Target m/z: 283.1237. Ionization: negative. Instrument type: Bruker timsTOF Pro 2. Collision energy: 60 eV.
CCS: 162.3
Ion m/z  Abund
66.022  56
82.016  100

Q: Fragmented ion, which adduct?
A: [M-H]-
Q: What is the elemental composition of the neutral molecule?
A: C12H20N4O2S
Q: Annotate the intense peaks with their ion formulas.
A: 66.022 C3H2N2-
Q: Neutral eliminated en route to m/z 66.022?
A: C9H17N2O2S
Q: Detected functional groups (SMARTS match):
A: tertiary amine, sulfonamide, piperazine, pyrrolidine, imidazole
Q: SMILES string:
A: CCC1CN2CCCC2CN1S(=O)(=O)c1ncc[nH]1
